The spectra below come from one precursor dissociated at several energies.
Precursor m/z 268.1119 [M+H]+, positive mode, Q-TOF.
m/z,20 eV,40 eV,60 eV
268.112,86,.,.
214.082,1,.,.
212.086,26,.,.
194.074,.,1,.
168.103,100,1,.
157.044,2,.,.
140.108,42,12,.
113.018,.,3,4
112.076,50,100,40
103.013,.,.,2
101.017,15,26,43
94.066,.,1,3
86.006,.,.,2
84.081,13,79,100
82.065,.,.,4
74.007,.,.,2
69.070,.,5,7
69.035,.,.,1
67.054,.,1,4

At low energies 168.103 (C9H14NO2+) dominates the spectrum; 84.081 (C5H10N+) does so at high energies.
Top-ranked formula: C12H17N3O2S. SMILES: C(=O)(Nc1nccs1)C1CCCN(C(=O)CC)C1.
